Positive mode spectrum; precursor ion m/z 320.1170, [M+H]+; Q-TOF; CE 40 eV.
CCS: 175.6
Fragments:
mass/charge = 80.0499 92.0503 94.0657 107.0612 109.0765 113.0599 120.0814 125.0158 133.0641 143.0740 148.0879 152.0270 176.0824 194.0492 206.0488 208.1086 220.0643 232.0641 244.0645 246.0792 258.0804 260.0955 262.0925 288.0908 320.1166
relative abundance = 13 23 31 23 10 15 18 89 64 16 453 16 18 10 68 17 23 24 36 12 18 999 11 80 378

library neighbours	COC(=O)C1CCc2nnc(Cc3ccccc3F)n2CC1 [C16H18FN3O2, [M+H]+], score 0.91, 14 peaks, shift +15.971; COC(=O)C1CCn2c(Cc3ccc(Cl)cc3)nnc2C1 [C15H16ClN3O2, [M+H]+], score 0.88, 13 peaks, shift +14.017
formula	C16H18ClN3O2
fragments	288.0908 C15H15ClN3O+; 260.0955 C14H15ClN3+; 244.0645 C13H11ClN3+; 206.0488 C10H9ClN3+; 125.0158 C7H6Cl+
rdbe	9
smiles	n12c(nnc1Cc1ccc(Cl)cc1)CCC(C(=O)OC)CC2
